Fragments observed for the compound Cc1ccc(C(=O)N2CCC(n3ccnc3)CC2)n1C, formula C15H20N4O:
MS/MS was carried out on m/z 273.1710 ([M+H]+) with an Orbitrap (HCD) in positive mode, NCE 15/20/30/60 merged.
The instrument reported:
ABUNDANT: m/z 108.081 [C7H10N+] 122.060 [C7H8NO+]
LESS ABUNDANT: m/z 67.054 [C5H7+] 94.065 [C6H8N+] 97.007 205.134 [C12H17N2O+] 273.171 [C15H21N4O+]
LOW ABUNDANCE: m/z 53.038 [C4H5+]
